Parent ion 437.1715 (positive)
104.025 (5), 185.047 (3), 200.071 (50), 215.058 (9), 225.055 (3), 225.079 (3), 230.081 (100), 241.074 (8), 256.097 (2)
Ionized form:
[M+H]+
Candidate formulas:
C30H22F2O (+0.8 ppm), C24H24N2O6 (+1.8 ppm), C18H25F4N4O2P (-2.1 ppm), C18H25FN8S2 (+3.3 ppm), C16H35Cl2N2O5P (-4.2 ppm); 107 CHNOPSFCl formulas within 5 ppm
Neutral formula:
C24H24N2O6
Which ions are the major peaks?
241.074 C14H11NO3+; 225.055 C14H9O3+; 104.025 C7H4O+
How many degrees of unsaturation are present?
14
SMILES:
COc1ccc(NC(=O)c2cccc(C(=O)Nc3ccc(OC)cc3OC)c2)c(OC)c1
MS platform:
Orbitrap ID-X
Which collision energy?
NCE 60
